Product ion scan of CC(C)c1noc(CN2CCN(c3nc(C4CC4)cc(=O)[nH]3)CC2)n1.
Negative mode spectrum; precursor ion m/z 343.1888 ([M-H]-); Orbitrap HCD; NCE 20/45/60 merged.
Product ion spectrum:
dominant, above 30% of base peak | 41.998 [CNO-]; 343.189 [C17H23N6O2-]
intermediate, 5-30% | 67.030 [C3H3N2-]; 176.082 [C9H10N3O-]; 203.093 [C10H11N4O-]; 231.124 [C12H15N4O-]
